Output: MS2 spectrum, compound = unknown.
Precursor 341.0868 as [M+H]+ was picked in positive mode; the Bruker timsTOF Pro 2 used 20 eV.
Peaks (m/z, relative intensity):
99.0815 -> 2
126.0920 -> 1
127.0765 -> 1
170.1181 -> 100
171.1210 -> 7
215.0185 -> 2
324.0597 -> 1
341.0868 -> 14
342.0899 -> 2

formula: C15H21BrN2O2
smiles: CC1OCCCC1C(=O)NCCNc1cccc(Br)c1
